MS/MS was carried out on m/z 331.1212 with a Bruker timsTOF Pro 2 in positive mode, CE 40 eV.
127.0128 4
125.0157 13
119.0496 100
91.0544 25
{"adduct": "[M+H]+", "candidate_formulas": "C18H19ClN2O2 (+1.3 ppm), C15H23Cl2F3 (+3.1 ppm), C11H21F2N2O5P (-5.1 ppm), C11H21F3N4S2 (-6.2 ppm); 66 CHNOPSFCl formulas within 10 ppm", "formula": "C18H19ClN2O2", "fragments": "125.0157 C7H6Cl+, 119.0496 C8H7O+, 91.0544 C7H7+", "smiles": "Cc1cccc(C(=O)NCCC(=O)NCc2ccccc2Cl)c1", "name": "N-[(2-chlorophenyl)methyl]-3-[(3-methylphenyl)formamido]propanamide"}
